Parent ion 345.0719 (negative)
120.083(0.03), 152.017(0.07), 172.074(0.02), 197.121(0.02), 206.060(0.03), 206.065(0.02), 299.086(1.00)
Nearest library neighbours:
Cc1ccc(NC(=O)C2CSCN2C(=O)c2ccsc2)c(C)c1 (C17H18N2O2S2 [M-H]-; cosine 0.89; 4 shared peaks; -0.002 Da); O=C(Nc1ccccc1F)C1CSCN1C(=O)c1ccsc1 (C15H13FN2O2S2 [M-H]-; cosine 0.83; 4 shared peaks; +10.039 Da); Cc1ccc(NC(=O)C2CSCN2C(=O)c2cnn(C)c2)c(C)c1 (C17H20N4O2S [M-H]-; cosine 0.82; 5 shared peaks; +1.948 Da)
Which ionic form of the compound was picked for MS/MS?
[M-H]-
Assigned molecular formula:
C17H18N2O2S2
Which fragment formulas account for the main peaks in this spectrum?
299.086 C16H15N2O2S-, 152.017 C7H6NOS-
What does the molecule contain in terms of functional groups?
amide; thioether; benzene ring; thiophene
Please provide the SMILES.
Cc1cccc(NC(=O)C2CSCN2C(=O)c2ccsc2)c1C
Instrument:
Bruker timsTOF Pro 2
Which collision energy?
20 eV
CCS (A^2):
188.6
